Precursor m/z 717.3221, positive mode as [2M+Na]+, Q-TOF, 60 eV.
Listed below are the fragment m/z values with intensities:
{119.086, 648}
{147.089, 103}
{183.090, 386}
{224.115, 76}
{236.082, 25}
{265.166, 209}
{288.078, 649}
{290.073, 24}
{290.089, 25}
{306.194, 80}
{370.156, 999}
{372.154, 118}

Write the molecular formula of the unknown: C18H25N3O2S. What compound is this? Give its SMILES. Cc1cc(C)cc(CS(=O)(=O)c2nnc(C)n2C2CCCCC2)c1.
